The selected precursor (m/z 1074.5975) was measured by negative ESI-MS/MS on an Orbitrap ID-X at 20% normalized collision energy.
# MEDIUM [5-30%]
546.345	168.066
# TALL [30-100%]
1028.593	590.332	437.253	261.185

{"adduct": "[M+HCOO]-", "neutral_mass": "1029.6025", "precursor_ion": "C57H88NO18-", "neutral_losses": "CH2O2 (formic acid from the adduct) to 1028.593", "formula": "C56H87NO16", "rdbe": "14", "name": "Temsirolimus", "smiles": "C1(=O)C(C)CC(C)C=CC=CC=C(C)C(OC)CC2CCC(C)C(O)(O2)C(=O)C(=O)N2CCCCC2C(=O)OC(C(C)CC2CCC(OC(=O)C(C)(CO)CO)C(OC)C2)CC(=O)C(C)C=C(C)C(O)C1OC"}
